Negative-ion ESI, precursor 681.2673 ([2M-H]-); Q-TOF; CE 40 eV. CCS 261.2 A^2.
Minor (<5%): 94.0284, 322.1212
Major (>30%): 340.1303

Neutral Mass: 341.1376
Formula: C18H19N3O4
Precursor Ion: C36H37N6O8-
Groups: amide; benzene ring; pyridine; morpholine
Smiles: Cc1c(NC(=O)c2ccc(O)nc2)cccc1C(=O)N1CCOCC1
